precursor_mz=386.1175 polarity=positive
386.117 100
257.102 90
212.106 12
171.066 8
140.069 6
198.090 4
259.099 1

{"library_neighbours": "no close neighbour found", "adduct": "[M+Na]+", "formula": "C19H19F2NO4", "fragments": "257.102 C13H16NNaO3+; 140.069 C5H11NNaO2+", "smiles": "CC(CNC(=O)C(Oc1ccc(F)c(F)c1)c1ccccc1)CC(=O)O", "instrument": "Bruker timsTOF Pro 2", "collision_energy": "20 eV", "ccs": "190.5"}
